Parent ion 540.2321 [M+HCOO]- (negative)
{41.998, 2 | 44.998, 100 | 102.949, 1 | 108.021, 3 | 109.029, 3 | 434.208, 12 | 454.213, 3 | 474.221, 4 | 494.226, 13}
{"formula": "C25H32F3N3O4", "smiles": "CC(Cc1cc2c(c(C(N)=O)c1)N(CCCO)CC2)NCCOc1ccccc1OCC(F)(F)F", "name": "Silodosin", "instrument": "Orbitrap ID-X, MSn scans merged into one pseudo-MS2", "collision_energy": "NCE 15/20/40/60 merged"}
